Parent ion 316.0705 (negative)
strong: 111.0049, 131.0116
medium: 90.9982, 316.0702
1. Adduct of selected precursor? [M-H]-
2. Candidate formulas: C16H10F3N3O (+0.6 ppm), C9H19NO9S (-0.9 ppm), C11H8FN9O2 (-2.3 ppm), C13H11F4N3O2 (-3.0 ppm), C19H9F2N3 (+4.2 ppm); 62 CHNOPSFCl formulas within 10 ppm
3. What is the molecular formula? C16H10F3N3O
4. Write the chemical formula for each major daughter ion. 131.0116 C6H2F3-, 111.0049 C6HF2-, 90.9982 C6F-
5. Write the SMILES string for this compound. c1cccc(-n2nccc2NC(=O)c2c(F)cc(F)cc2F)c1
6. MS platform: Bruker timsTOF Pro 2
7. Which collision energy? stepped 20/40/60 eV
8. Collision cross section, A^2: 166.8
